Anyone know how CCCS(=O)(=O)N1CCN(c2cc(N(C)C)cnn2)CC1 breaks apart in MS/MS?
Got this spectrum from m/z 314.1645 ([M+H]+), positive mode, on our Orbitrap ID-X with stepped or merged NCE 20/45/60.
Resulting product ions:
67.0413 3 C4H5N+
122.0710 5 C6H8N3+
138.0898 11 C6H10N4+
139.0976 33 C6H11N4+
151.0976 50 C7H11N4+
163.0977 5 C8H11N4+
165.1134 5 C8H13N4+
177.1134 5 C9H13N4+
206.1401 3 C10H16N5+
208.1558 4 C10H18N5+
314.1645 100 C13H24N5O2S+
